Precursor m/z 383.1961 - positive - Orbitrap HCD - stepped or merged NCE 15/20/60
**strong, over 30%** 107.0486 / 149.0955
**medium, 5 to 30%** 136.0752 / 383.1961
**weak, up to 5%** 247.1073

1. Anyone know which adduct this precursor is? [M+H]+
2. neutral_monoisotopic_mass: 382.1893
3. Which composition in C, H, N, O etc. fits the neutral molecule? C22H26N2O4
4. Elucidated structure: CCCOc1ccc(CNC(=O)C2CC(=O)N(c3ccc(OC)cc3)C2)cc1
